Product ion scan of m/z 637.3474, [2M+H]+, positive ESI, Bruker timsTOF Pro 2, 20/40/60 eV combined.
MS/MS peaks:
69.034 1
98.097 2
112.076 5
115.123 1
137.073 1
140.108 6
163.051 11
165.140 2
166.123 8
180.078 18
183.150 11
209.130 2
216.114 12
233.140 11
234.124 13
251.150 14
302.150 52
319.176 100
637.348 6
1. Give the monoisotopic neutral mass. 318.1692
2. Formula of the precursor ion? C32H45N8O6+
3. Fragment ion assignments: 319.176 C16H23N4O3+, 302.150 C16H20N3O3+, 251.150 C12H19N4O2+, 234.124 C12H16N3O2+, 180.078 C8H10N3O2+
4. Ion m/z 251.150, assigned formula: C12H19N4O2+
5. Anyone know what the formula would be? C16H22N4O3
6. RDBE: 8
7. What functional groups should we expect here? amide; piperazine
8. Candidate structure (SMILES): CC1(C)CN(C(=O)C2CC2)CCN1C(=O)c1cc(C(N)=O)c[nH]1
9. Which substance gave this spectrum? 5-(4-cyclopropanecarbonyl-2,2-dimethylpiperazine-1-carbonyl)-1H-pyrrole-3-carboxamide
